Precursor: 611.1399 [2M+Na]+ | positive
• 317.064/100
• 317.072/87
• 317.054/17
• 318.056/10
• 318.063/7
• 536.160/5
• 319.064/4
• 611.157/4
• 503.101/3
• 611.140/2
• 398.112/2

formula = C10H13F3N4OS
precursor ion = C20H26F6N8NaO2S2+
instrument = Bruker timsTOF Pro 2
collision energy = 20 eV
ccs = 210.7
